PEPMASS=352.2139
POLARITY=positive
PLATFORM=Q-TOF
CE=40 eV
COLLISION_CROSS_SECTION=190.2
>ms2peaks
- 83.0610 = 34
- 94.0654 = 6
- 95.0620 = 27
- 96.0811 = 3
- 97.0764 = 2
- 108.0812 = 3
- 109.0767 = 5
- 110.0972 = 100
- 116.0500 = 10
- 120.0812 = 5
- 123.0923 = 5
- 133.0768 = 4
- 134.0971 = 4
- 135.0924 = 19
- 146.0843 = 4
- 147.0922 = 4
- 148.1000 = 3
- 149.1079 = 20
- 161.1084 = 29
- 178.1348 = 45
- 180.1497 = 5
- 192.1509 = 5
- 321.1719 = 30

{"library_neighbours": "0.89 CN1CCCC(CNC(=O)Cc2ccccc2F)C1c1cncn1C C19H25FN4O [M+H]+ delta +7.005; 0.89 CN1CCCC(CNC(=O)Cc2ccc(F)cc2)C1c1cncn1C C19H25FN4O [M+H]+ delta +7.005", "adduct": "[M+H]+", "candidate_formulas": "C20H25N5O (+2.0 ppm), C12H26F5N5O (+2.5 ppm), C19H30ClN3O (-3.2 ppm), C12H29N7O3S (+3.9 ppm), C14H27F2N5O3 (-4.5 ppm); 23 CHNOPSFCl formulas within 10 ppm", "formula": "C20H25N5O", "fragments": "178.1348 C10H16N3+; 110.0972 C7H12N+; 83.0610 C4H7N2+", "smiles": "CN1CCCC(CNC(=O)Cc2ccc(C#N)cc2)C1c1cncn1C"}
